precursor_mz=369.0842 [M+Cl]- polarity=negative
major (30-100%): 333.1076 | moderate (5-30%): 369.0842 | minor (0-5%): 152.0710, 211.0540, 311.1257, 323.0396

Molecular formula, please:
C17H19FN2O2S
Give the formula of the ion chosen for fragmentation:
C17H19ClFN2O2S-
Which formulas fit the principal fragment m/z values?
333.1076 C17H18FN2O2S-
What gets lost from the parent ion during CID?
ClH (hydrogen chloride) to 333.1076
Best-matching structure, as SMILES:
C(Cc1ccc(F)cc1)NC(=S)Nc1cc(OC)cc(OC)c1
Library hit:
1-(3,5-dimethoxyphenyl)-3-[2-(4-fluorophenyl)ethyl]thiourea
Which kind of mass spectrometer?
Orbitrap ID-X
CE:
15% (normalized)
